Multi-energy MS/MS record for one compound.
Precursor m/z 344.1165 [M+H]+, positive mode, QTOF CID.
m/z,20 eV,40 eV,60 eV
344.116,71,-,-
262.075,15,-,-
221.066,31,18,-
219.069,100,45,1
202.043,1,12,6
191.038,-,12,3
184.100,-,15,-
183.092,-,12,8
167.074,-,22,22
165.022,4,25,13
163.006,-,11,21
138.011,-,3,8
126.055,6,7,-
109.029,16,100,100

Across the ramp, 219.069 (C12H12ClN2+) is the base peak at the low end and 109.029 (C6H5O2+) at the high end.
{"fragments": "262.075 C13H13ClN3O+, 219.069 C12H12ClN2+, 202.043 C12H9ClN+, 191.038 C10H8ClN2+, 184.100 C12H12N2+, 183.092 C12H11N2+, 167.074 C12H9N+, 165.022 C8H6ClN2+", "formula": "C18H18ClN3O2", "smiles": "Cc1ccoc1C(=O)NC1CCN(c2ccc(Cl)cc2C#N)CC1", "name": "N-[1-(4-chloro-2-cyanophenyl)piperidin-4-yl]-3-methylfuran-2-carboxamide"}
